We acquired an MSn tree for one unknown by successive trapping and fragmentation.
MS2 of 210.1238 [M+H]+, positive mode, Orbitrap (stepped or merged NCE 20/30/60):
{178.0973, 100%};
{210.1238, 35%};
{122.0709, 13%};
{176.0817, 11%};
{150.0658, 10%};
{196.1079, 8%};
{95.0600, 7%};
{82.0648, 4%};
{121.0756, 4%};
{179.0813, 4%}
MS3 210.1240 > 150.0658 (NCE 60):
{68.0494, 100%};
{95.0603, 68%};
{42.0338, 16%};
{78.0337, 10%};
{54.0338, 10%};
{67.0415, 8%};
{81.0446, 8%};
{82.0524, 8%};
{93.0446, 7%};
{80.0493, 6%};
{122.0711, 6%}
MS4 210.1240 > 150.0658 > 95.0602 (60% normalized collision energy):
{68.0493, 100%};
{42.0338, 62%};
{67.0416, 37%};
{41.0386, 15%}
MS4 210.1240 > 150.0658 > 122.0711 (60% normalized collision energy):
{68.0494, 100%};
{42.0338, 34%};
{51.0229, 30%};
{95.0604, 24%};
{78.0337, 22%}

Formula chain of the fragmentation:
C10H16N3O2+ -(C3H8O)-> C7H8N3O+ -(C2HNO)-> C5H7N2+
C10H16N3O2+ -(C3H8O)-> C7H8N3O+ -(CO)-> C6H8N3+
FORMULA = C10H15N3O2
SMILES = COC(=O)c1cnc(C2CCNCC2)[nH]1
NAME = methyl 2-(piperidin-4-yl)-1H-imidazole-4-carboxylate
